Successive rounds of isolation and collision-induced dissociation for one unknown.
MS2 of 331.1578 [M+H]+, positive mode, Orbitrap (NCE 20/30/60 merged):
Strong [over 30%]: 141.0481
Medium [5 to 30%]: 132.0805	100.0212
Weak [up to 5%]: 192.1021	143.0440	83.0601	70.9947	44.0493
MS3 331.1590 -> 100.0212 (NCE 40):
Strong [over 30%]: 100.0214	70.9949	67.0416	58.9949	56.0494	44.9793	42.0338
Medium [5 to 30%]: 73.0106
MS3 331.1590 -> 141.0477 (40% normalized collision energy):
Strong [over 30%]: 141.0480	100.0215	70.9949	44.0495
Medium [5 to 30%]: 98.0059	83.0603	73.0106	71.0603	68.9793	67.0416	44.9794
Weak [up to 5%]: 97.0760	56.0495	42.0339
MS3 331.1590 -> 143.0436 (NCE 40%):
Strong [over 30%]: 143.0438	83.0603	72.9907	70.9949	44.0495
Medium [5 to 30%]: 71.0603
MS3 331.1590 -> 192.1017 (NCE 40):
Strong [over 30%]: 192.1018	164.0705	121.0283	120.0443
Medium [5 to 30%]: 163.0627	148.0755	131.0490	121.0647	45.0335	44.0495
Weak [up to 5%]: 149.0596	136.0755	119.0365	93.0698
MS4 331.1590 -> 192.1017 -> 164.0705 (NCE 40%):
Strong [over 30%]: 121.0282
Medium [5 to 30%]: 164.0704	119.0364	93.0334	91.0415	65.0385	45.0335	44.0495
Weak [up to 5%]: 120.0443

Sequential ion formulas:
C17H23N4OS+ -(C13H17N3O)-> C4H6NS+
C17H23N4OS+ -(C11H14N2O)-> C6H9N2S+
- Identify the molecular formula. C17H22N4OS
- Identify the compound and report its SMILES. CNC(=O)C1Cc2ccccc2CN1Cc1cnc(N(C)C)s1
